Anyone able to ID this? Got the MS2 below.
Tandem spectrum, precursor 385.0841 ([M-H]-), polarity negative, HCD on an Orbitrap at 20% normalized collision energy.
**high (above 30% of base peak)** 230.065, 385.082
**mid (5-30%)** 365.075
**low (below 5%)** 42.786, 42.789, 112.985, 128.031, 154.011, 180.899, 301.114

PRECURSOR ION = C17H16F3N2O3S-
FORMULA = C17H17F3N2O3S
RDBE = 9
SMILES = CCC(C)NS(=O)(=O)c1ccc(F)c(C(=O)Nc2ccc(F)c(F)c2)c1
